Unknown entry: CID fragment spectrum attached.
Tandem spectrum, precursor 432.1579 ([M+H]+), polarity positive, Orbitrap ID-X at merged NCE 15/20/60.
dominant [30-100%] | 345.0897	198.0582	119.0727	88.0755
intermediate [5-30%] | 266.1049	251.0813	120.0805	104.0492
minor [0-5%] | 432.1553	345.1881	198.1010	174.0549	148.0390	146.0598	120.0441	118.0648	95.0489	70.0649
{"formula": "C21H25N3O5S", "smiles": "CC(C(=O)Nc1ccccc1C(=O)N1CCOCC1)N(c1ccccc1)S(C)(=O)=O"}
